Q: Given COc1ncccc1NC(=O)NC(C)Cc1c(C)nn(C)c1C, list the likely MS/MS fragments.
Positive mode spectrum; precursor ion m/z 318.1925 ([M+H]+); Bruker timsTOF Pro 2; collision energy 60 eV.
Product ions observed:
MZ	Abundance	Ion
123.092	999	C7H11N2+
151.124	731	C9H15N2+
109.077	496	C6H9N2+
94.065	472	C6H8N+
95.073	279
82.065	249	C5H8N+
110.048	249
136.100	242	C8H12N2+
111.092	241	C6H11N2+
135.092	238	C8H11N2+
121.076	202	C7H9N2+
136.027	109
80.050	104	C5H6N+
108.081	74	C7H10N+
110.097	72
137.107	60	C8H13N2+
82.053	58	C4H6N2+
95.061	51	C5H7N2+
77.039	48
79.054	33
